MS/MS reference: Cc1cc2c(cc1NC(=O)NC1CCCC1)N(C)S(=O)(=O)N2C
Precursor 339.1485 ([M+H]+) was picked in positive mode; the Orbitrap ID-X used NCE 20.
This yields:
m/z | intensity
---: | ---:
86.0962 | 68
121.0759 | 3
163.0865 | 10
164.1182 | 10
190.0974 | 3
207.1244 | 2
228.0802 | 13
271.0865 | 5
275.1871 | 6
339.1486 | 100
